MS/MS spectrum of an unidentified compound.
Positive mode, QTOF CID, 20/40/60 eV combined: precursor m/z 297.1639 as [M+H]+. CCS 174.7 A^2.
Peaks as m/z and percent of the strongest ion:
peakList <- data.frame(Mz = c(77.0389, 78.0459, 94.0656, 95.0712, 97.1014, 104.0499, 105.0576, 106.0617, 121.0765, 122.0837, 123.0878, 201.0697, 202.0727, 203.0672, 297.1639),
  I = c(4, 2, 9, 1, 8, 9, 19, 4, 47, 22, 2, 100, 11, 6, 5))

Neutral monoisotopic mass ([M+H]+): 297.1639 - 1.0073 = 296.1566 Da
How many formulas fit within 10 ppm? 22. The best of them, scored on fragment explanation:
C13H18F2N6 +1.8 ppm, 91%
C15H24N2O2S +2.6 ppm, 91%
C14H26ClFO3 +4.0 ppm, 65%
C8H21FN8OS +7.8 ppm, 68%
C15H24N2O2S and C13H18F2N6 tie on the fragments. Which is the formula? C15H24N2O2S (+2.6 ppm, RDBE 5).
Assigned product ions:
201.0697 C8H13N2O2S+, loss of C7H12
121.0765 C7H9N2+, loss of C8H16O2S
105.0576 C7H7N+, loss of C8H18NO2S
104.0499 C7H6N+, loss of C8H19NO2S
97.1014 C7H13+, loss of C8H12N2O2S
Parts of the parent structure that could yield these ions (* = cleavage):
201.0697 *Nc1ccc(C)c(NS(C)(=O)=O)c1
121.0765 *Nc1ccc(C)c(N*)c1
97.1014 *C1CCCCCC1
Everything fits Cc1ccc(NC2CCCCCC2)cc1NS(C)(=O)=O, a C15H24N2O2S molecule.
